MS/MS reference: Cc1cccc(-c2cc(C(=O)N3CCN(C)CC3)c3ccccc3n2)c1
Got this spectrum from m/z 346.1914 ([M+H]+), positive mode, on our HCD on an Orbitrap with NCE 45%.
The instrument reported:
strong (>30%): 218.0965 246.0915
medium (5-30%): 220.1122 303.1495
weak (<5%): 99.0914 346.1917
